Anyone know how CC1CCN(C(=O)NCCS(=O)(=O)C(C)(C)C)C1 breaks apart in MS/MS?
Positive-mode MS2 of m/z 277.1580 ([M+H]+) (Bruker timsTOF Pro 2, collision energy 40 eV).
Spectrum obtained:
tall, >30%: [69.0702,112.0766,130.0871]
medium, 5-30%: [83.0496,84.0811,86.0968,92.0169]
short, <5%: [155.1187]
